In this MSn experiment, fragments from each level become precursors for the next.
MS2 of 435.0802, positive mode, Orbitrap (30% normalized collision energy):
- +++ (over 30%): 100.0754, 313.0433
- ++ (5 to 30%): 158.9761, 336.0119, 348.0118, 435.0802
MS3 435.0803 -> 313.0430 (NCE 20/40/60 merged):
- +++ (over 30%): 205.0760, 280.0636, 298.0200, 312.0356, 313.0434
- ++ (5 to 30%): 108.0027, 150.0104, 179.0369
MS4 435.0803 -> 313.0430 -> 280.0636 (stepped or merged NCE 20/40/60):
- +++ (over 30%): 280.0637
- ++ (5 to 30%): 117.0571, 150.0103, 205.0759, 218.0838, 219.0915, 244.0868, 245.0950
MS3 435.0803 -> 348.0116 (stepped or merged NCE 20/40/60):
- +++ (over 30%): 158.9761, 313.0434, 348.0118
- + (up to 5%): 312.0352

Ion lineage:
C20H21Cl2N4OS+ -(C4H9NO)-> C16H12Cl2N3S+
Adduct: [M+H]+
Formula: C20H20Cl2N4OS
Smiles: S(Cc1c(Cl)cccc1Cl)c1nnc(CN2CCOCC2)n1-c1ccccc1
